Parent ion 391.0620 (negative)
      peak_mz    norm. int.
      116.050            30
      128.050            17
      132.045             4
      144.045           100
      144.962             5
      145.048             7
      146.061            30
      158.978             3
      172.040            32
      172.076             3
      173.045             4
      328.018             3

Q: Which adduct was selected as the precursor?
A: [M-H]-
Q: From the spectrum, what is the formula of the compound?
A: C19H18Cl2N2O3
Q: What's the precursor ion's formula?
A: C19H17Cl2N2O3-
Q: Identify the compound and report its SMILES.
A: O=C1Nc2ccccc2C1CC(=O)N(CCO)Cc1ccc(Cl)c(Cl)c1
Q: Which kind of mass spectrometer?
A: Bruker timsTOF Pro 2
Q: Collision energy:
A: 40 eV
Q: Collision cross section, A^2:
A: 186.1
